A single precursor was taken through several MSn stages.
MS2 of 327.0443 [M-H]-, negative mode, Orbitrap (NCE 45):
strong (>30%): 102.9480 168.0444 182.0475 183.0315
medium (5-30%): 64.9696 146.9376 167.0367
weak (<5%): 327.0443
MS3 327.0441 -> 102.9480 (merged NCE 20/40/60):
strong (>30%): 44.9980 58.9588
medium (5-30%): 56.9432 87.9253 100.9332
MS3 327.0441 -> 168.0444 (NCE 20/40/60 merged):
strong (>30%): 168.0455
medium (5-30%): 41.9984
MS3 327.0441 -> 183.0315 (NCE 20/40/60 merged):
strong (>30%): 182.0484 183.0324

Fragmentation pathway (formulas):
C16H11N2O4S- -(C5H5NO3S)-> C11H6NO-
What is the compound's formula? C16H12N2O4S. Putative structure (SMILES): O=C1Nc2ccc(S(=O)(=O)NCc3ccco3)c3cccc1c23.
